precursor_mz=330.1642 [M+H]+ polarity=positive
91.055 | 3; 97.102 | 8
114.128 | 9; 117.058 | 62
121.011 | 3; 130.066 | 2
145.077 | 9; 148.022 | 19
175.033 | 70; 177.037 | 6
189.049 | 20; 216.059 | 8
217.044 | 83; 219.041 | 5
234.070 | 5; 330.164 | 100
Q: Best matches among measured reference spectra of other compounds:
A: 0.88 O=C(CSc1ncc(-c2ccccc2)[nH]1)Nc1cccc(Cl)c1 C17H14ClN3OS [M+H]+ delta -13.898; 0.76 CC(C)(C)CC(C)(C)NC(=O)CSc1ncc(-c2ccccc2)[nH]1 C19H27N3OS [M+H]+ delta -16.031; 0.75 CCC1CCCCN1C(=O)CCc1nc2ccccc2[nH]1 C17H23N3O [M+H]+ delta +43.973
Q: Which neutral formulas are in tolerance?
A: C12H22F3N3O4 (+2.1 ppm), C18H23N3OS (+2.2 ppm), C10H19N9O4 (+2.8 ppm), C12H23ClF3N5 (-7.5 ppm), C15H19N7O2 (-9.4 ppm); 39 CHNOPSFCl formulas within 10 ppm
Q: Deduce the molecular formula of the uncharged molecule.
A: C18H23N3OS
Q: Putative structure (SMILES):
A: CC1CCCCC1NC(=O)CSc1nc(-c2ccccc2)c[nH]1
Q: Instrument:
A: Bruker timsTOF Pro 2
Q: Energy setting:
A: stepped 20/40/60 eV
Q: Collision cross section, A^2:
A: 187.0
